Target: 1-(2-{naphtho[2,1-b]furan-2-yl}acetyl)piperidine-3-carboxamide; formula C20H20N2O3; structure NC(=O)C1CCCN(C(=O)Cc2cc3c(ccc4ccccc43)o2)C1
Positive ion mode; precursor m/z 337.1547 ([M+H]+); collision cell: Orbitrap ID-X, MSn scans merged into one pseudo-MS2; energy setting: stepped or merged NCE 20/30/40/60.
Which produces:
over 30% | 209.0599, 181.0648, 153.0698, 152.0620, 129.1022
5 to 30% | 337.1548, 221.0598, 169.0648, 126.0463, 112.0757, 84.0807
up to 5% | 165.0699
